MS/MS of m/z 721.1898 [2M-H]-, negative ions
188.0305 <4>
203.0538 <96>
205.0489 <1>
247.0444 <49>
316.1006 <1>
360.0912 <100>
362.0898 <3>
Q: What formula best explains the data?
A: C18H19NO5S
Q: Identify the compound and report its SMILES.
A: COc1ccc(-c2cc(C(=O)N3CCOCC3C(=O)O)sc2C)cc1
Q: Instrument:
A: Bruker timsTOF Pro 2
Q: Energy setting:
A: 20/40/60 eV combined
Q: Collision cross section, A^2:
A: 249.6
